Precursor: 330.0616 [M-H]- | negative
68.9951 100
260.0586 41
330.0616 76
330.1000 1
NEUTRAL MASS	331.0699
FORMULA	C14H13ClF3N3O
NAME	N-[1-(2-chlorobenzyl)-3,5-dimethyl-1H-pyrazol-4-yl]-2,2,2-trifluoroacetamide
SMILES	Cc1nn(Cc2ccccc2Cl)c(C)c1NC(=O)C(F)(F)F
INSTRUMENT	Orbitrap ID-X
COLLISION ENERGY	NCE 20%
